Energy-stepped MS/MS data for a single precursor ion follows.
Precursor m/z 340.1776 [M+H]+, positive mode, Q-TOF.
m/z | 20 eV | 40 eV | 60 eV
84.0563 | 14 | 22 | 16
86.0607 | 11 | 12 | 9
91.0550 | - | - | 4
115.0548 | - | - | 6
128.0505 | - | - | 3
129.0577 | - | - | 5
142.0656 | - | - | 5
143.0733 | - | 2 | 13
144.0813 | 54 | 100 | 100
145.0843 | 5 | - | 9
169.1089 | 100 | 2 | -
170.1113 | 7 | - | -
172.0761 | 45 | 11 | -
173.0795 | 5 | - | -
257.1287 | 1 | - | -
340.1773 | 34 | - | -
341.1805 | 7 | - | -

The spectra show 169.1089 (C7H13N4O+) as the strongest signal at low energy, with 144.0813 (C10H10N+) taking its place at high energy.
Identify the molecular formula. C18H21N5O2. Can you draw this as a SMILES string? Cc1cccc2[nH]cc(CC(=O)N3CCOCC3c3ncnn3C)c12.
